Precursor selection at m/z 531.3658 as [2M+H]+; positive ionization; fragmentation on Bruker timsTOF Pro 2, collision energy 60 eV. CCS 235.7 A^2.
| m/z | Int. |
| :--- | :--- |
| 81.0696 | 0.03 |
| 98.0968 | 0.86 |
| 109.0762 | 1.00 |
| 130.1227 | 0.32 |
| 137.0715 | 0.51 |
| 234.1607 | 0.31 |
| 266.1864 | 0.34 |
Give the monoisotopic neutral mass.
265.1790
Determine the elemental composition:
C14H23N3O2
Ion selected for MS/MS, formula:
C28H47N6O4+
Peak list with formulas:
137.0715 C7H9N2O+; 109.0762 C6H9N2+; 98.0968 C6H12N+
State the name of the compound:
2-(3,5-dimethyl-1H-pyrazol-4-yl)-1-(4-methoxyazepan-1-yl)ethan-1-one
Q: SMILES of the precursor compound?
COC1CCCN(C(=O)Cc2c(C)n[nH]c2C)CC1
